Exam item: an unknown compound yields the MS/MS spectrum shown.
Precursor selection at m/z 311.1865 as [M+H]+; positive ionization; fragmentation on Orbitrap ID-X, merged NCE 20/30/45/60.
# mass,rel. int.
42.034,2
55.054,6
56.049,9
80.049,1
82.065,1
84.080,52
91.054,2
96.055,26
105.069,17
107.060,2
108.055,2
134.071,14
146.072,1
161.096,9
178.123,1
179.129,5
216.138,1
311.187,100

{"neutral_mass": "310.1794", "precursor_ion": "C18H23N4O+", "fragments": "179.129 C9H15N4+, 161.096 C11H13O+, 134.071 C7H8N3+, 105.069 C8H9+, 96.055 C4H6N3+, 84.080 C5H10N+, 56.049 C3H6N+, 55.054 C4H7+", "diagnostic_ions": "91.054 = benzyl/tropylium; 84.080 = tetrahydropyridinium (piperidine type)", "formula": "C18H22N4O", "rdbe": "10", "groups": "amide; aniline nitrogen; benzene ring; piperidine; pyrimidine", "smiles": "O=C(CCc1ccccc1)N1CCC(Nc2ccncn2)CC1"}
